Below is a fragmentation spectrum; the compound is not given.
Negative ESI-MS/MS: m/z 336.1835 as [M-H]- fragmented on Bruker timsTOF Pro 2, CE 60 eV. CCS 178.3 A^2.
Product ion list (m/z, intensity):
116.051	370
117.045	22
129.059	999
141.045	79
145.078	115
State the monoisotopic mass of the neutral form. 337.1903
Best-matching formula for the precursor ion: C19H22N5O-
Which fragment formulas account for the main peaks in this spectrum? 145.078 C9H9N2-; 129.059 C9H7N-; 116.051 C8H6N-
Which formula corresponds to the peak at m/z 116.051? C8H6N-
What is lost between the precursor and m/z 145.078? C10H13N3O
Suggest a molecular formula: C19H23N5O
Determine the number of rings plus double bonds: 11
Functional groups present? lactam, secondary amine, benzene ring, indole, pyrazole
Report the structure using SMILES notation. CN1C(=O)CC(CNCc2cccc3cc[nH]c23)C1c1cnn(C)c1
